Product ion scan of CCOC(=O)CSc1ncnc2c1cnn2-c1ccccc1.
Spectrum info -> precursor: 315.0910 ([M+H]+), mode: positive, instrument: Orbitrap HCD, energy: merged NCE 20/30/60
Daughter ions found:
Big peaks, above 30% of base peak: 186.0660 / 195.0663 [C11H7N4+] / 241.0541 [C12H9N4S+] / 269.0491 [C13H9N4OS+] / 315.0908 [C15H15N4O2S+]. Mid-size peaks, 5-30%: 116.0492 / 141.0445 / 168.0555 / 174.0246 / 182.0712 / 200.0274 / 209.0820 / 212.0277 [C11H6N3S+] / 214.0433 / 243.0698 [C12H11N4S+] / 287.0597 [C13H11N4O2S+].
